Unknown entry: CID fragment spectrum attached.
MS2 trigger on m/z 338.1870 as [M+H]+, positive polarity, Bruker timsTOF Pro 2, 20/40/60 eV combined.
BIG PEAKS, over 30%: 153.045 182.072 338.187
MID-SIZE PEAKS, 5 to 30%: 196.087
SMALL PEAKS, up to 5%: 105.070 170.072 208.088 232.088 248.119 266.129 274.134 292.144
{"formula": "C20H23N3O2", "smiles": "CCOC1CC(O)C12CCN(c1cc(C#N)c3ccccc3n1)CC2", "name": "2-{1-ethoxy-3-hydroxy-7-azaspiro[3.5]nonan-7-yl}quinoline-4-carbonitrile"}
